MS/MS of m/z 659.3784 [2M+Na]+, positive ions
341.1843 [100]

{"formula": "C18H26N2O3", "fragments": "341.1843 C18H26N2NaO3+", "instrument": "Bruker timsTOF Pro 2", "collision_energy": "40 eV", "ccs": "259.4"}
